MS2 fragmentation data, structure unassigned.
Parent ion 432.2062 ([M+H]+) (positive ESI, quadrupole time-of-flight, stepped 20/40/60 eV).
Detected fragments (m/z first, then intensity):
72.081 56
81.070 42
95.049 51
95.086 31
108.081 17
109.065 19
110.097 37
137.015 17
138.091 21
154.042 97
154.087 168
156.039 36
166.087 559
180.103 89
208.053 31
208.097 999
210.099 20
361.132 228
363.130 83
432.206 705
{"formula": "C23H30ClN3O3", "smiles": "O=C(CCN1C(=O)C2CCCCC2C1=O)NCC(c1ccccc1Cl)N1CCCC1", "name": "N-[2-(2-chlorophenyl)-2-(pyrrolidin-1-yl)ethyl]-3-(1,3-dioxo-octahydro-1H-isoindol-2-yl)propanamide"}
